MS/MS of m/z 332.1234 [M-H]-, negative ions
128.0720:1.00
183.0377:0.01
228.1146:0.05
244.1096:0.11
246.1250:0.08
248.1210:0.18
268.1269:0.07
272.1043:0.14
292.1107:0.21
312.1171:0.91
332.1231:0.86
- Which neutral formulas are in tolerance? C15H22F2NO3P (+0.4 ppm), C14H18F3N3O3 (+2.0 ppm), C11H23Cl2F2N5 (+2.5 ppm), C12H23N5O2S2 (+4.1 ppm), C9H16F5N7O (-8.9 ppm); 52 CHNOPSFCl formulas within 10 ppm
- Which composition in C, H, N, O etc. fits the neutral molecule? C14H18F3N3O3
- Identify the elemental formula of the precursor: C14H17F3N3O3-
- Proposed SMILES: Cn1ccnc1C(CC(=O)N1CCCCC1C(=O)O)C(F)(F)F
- Which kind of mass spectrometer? Bruker timsTOF Pro 2
- CE: 20 eV
- CCS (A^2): 168.8
